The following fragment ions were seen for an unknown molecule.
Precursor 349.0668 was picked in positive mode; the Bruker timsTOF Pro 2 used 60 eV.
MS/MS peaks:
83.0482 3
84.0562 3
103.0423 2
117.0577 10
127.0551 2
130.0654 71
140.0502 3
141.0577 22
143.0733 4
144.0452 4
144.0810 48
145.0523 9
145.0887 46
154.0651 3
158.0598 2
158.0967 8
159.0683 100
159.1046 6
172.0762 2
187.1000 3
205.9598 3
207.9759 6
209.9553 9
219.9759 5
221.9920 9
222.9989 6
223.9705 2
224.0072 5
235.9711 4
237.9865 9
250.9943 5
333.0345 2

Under [M+H]+, neutral M equals 349.0668 - 1.0073 = 348.0595 Da.
Allowing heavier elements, C15H17BrN4O fits at +2.7 ppm (RDBE 9).
Sub-formulas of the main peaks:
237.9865 C10H9BrNO+, loss of C5H9N3
221.9920 C10H9BrN+, loss of C5H9N3O
209.9553 C8H5BrNO+, loss of C7H13N3
159.0683 C8H7N4+, loss of C7H11BrO
158.0967 C11H12N+, loss of C4H6BrN3O
Annotated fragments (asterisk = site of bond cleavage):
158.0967 *c1ccc2c(c1)N(*)CCC2(C)C
Spectrum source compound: Cn1nncc1C(=O)N1CCC(C)(C)c2ccc(Br)cc21, C15H17BrN4O.
